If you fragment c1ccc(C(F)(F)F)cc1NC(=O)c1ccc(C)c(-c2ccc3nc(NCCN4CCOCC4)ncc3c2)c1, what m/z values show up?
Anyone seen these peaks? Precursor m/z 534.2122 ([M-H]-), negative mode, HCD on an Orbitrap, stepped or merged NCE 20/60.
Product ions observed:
Strong (over 30%): m/z 534.2099
Medium (5 to 30%): m/z 433.1269 186.0170 160.0379
Weak (up to 5%): m/z 404.1001 378.0971 166.0109
